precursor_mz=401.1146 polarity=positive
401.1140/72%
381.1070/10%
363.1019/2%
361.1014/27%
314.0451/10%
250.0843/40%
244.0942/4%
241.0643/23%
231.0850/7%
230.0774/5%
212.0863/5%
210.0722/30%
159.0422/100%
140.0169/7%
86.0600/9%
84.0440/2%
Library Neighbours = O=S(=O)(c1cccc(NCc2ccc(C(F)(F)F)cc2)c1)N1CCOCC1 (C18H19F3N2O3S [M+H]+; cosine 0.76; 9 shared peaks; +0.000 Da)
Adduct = [M+H]+
Formula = C18H19F3N2O3S
Fragments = 361.1014 C18H18FN2O3S+; 250.0843 C14H11F3N+; 159.0422 C8H6F3+
Groups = aniline nitrogen, sulfonamide, benzene ring, morpholine, trifluoromethyl
Smiles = O=S(=O)(c1cccc(NCc2ccccc2C(F)(F)F)c1)N1CCOCC1
Instrument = Bruker timsTOF Pro 2
Collision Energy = 20 eV
Ccs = 189.9
